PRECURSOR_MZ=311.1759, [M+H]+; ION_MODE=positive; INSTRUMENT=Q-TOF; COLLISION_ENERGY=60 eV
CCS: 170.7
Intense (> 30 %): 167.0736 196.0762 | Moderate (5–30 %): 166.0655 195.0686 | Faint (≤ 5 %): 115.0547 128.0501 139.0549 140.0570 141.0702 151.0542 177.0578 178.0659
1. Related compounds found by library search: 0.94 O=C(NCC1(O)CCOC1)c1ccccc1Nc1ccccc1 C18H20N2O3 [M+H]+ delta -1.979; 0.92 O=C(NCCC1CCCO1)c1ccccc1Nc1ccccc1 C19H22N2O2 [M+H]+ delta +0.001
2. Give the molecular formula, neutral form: C19H22N2O2
3. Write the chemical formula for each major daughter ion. 196.0762 C13H10NO+; 195.0686 C13H9NO+; 167.0736 C12H9N+
4. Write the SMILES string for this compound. c1ccc(C(=O)NC(C)C2CCCO2)c(Nc2ccccc2)c1
